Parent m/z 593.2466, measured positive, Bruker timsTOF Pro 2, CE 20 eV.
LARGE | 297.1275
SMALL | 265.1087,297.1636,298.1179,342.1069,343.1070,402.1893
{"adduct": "[2M+H]+", "formula": "C14H20N2O3S", "precursor_ion": "C28H41N4O6S2+"}
